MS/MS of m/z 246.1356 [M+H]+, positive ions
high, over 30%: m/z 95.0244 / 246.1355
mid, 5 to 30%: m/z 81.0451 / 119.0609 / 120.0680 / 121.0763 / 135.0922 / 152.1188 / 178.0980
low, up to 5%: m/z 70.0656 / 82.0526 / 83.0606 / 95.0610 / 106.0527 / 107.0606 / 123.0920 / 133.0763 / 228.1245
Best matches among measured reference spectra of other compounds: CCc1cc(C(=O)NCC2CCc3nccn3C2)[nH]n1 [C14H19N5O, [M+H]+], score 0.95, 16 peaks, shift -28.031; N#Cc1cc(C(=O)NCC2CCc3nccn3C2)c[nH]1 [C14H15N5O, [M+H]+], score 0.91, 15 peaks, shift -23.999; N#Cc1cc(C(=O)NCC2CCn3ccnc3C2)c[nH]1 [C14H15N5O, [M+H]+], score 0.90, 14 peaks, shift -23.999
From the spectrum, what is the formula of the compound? C12H15N5O
Deduced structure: O=C(NCC1CCc2nccn2C1)c1cc[nH]n1
MS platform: Bruker timsTOF Pro 2
Which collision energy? stepped 20/40/60 eV
CCS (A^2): 154.7
